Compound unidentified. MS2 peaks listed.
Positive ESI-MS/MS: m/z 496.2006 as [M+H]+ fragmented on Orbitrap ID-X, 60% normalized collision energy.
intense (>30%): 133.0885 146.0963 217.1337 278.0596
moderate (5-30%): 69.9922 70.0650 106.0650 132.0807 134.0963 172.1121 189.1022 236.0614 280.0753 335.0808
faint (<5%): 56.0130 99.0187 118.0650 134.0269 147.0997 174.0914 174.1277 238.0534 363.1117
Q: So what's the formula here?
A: C25H29N5O4S
Q: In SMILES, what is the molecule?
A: O=C(NCCCN1CCCc2ccccc21)c1nnc(-c2ccc(S(=O)(=O)N3CCCC3)cc2)o1
